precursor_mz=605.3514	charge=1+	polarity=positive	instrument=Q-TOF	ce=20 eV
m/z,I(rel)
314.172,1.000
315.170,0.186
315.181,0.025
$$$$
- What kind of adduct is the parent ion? [2M+Na]+
- Which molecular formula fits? C13H21N7O
